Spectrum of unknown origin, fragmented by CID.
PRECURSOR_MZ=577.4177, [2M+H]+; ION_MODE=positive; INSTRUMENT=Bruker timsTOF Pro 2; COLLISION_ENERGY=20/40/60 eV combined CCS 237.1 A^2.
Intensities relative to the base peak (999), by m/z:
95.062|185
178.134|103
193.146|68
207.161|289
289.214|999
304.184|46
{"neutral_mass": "288.2062", "precursor_ion": "C30H49N12+", "fragments": "289.214 C15H25N6+; 207.161 C11H19N4+; 95.062 C5H7N2+", "formula": "C15H24N6", "rdbe": "7", "groups": "tertiary amine; piperidine; imidazole", "smiles": "Cn1cncc1CN1CCCCC1c1n[nH]c(C(C)C)n1"}
